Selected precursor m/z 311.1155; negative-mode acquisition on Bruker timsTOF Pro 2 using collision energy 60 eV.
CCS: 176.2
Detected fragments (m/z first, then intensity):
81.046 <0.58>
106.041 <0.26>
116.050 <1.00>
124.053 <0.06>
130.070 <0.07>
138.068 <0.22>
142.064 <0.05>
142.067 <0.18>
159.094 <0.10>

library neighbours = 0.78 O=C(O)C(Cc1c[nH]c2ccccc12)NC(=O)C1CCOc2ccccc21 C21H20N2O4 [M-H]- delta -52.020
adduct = [M-H]-
formula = C16H16N4O3
smiles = Cc1cc(C(=O)NC(Cc2c[nH]c3ccccc23)C(=O)O)n[nH]1
